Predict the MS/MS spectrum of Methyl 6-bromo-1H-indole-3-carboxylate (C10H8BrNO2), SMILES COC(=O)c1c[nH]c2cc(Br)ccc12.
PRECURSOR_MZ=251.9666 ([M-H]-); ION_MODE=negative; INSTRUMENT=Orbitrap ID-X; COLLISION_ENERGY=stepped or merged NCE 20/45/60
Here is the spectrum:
MZ  Abund  Ion
251.9665  100  C10H7BrNO2-
78.9182  72  Br-
192.9524  13  C8H4BrN-
219.9395  8  C9H3BrNO-
236.9424  2  C9H4BrNO2-
